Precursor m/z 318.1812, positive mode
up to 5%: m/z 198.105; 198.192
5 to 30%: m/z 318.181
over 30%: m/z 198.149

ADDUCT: [M+H]+
CANDIDATE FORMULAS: C17H23N3O3 (-0.1 ppm), C8H25FN7O3P (-0.4 ppm), C10H23N9OS (-2.2 ppm), C14H24FN3O4 (-3.7 ppm); 13 CHNOPSFCl formulas within 5 ppm
FORMULA: C17H23N3O3
FRAGMENTS: 198.149 C11H20NO2+
SMILES: N#Cc1ccnc(OCC2CCN(CC3COCCO3)CC2)c1
INSTRUMENT: Orbitrap ID-X
COLLISION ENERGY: NCE 20
